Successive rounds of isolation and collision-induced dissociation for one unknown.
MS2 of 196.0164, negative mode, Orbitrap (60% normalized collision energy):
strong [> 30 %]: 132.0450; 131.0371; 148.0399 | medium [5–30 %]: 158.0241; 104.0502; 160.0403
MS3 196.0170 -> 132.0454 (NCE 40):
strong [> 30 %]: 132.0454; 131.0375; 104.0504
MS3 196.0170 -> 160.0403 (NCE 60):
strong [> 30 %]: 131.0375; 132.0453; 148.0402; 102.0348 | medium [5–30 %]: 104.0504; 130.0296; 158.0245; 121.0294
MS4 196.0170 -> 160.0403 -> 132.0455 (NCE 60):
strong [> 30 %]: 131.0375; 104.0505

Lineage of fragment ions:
C9H7ClNO2- -(CHClO)-> C8H6NO-
C9H7ClNO2- -(ClH)-> C9H6NO2- -(CO)-> C8H6NO-
{"adduct": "[M+Cl]-", "formula": "C9H7NO2", "class": "Indoles and derivatives / Hydroxyindoles", "smiles": "c1cc(O)c2c(C=O)c[nH]c2c1", "name": "4-hydroxy-1H-indole-3-carbaldehyde"}
